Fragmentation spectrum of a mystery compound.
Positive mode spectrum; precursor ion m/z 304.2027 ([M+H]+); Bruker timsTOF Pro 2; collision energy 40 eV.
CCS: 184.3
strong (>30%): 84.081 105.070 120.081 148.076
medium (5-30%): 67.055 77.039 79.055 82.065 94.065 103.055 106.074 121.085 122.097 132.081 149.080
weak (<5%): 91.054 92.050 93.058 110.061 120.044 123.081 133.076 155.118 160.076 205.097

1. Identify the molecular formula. C17H25N3O2
2. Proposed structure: CN(C)C(CNC(=O)C(=O)Nc1cccc(CC)c1)C1CC1
